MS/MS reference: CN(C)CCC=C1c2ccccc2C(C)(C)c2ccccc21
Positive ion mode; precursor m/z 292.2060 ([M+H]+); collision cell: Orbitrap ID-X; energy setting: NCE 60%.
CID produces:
strong (>30%): 217.1006 [C17H13+] 141.0694 [C11H9+]
medium (5-30%): 84.0803 [C5H10N+] 232.1241 [C18H16+] 192.0928 [C15H12+] 91.0538 206.1084 [C16H14+] 191.0850 [C15H11+] 58.0648 [C3H8N+] 202.0773 [C16H10+] 205.1006 [C16H13+] 231.1162 [C18H15+] 105.0694 [C8H9+] 203.0850 [C16H11+] 117.0694 [C9H9+] 115.0537 [C9H7+]
